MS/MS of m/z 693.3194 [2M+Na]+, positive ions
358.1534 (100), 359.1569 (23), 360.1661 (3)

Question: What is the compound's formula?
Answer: C17H22FN3O3
Question: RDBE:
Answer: 8
Question: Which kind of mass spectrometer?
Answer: Bruker timsTOF Pro 2
Question: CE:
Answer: 20 eV
Question: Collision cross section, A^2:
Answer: 249.7
